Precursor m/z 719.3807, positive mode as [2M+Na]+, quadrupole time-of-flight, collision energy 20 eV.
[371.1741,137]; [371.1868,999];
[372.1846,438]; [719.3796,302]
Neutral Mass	348.1950
Formula	C21H24N4O
Precursor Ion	C42H48N8NaO2+
